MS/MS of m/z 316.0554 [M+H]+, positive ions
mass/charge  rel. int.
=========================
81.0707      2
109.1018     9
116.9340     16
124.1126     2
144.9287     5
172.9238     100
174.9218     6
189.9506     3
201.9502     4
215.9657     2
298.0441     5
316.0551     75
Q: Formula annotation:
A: C13H18BrNO3
Q: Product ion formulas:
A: 172.9238 C5H2BrO2+, 116.9340 C3H2Br+, 109.1018 C8H13+
Q: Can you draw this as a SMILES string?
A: N1(C(=O)c2cc(Br)co2)CCCC(CCO)CC1
Q: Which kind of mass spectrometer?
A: Bruker timsTOF Pro 2
Q: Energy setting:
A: stepped 20/40/60 eV
Q: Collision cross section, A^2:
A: 163.3
